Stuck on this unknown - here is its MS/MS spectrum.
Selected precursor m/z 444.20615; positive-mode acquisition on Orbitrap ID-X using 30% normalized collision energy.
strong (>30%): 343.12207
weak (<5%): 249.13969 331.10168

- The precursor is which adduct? [M+H]+
- Proposed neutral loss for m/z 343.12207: C5H11NO
- Which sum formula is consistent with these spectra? C22H29N5O3S
- Which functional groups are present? amide, methoxy, aniline nitrogen, thioether, benzene ring, piperazine, pyrimidine
- Identify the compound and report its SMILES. COc1cccc(N2CCN(c3cc(SCC(=O)NCC4CCCO4)ncn3)CC2)c1
- Name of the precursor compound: 2-({6-[4-(3-METHOXYPHENYL)PIPERAZIN-1-YL]PYRIMIDIN-4-YL}SULFANYL)-N-[(OXOLAN-2-YL)METHYL]ACETAMIDE
